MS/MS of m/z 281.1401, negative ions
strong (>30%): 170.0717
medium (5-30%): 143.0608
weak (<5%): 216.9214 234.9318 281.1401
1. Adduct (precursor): [M-H]-
2. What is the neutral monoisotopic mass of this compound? 282.1481
3. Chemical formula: C16H18N4O
4. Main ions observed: 170.0717 C10H8N3-
5. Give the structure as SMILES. C(=O)(Nc1cnc(-c2ccccc2)nc1)NC1(C)CCC1
6. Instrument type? Orbitrap ID-X
7. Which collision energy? merged NCE 20/30/60
